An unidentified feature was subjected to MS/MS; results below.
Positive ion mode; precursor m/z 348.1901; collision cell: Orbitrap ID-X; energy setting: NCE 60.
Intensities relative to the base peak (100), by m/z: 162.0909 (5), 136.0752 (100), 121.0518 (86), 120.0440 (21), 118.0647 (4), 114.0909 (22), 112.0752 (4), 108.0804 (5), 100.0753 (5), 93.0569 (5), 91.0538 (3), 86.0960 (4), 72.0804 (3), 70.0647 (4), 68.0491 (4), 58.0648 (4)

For [M+H]+ the neutral molecule weighs 348.1901 - 1.0073 = 347.1828.
formula_candidates=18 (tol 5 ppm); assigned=C18H25N3O4; error=-4.8 ppm; rdbe=8
Main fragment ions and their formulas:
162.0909 C10H12NO+, loss of C8H14N2O3
136.0752 C8H10NO+, loss of C10H16N2O3
121.0518 C7H7NO+, loss of C11H19N2O3
120.0440 C7H6NO+, loss of C11H20N2O3
114.0909 C6H12NO+, loss of C12H14N2O3
108.0804 C7H10N+, loss of C11H16N2O4
100.0753 C5H10NO+, loss of C13H16N2O3; methylene-morpholinium
93.0569 C6H7N+, loss of C12H19N2O4
86.0960 C5H12N+, loss of C13H14N2O4
Bond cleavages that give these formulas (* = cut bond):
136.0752 *CN(*)c1ccccc1OC
121.0518 *N(*)c1ccccc1OC
120.0440 *N(*)c1ccccc1OC
114.0909 *CC1CN(C)CCO1
The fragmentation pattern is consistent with COc1ccccc1N1CC(C(=O)NCC2CN(C)CCO2)CC1=O, formula C18H25N3O4.
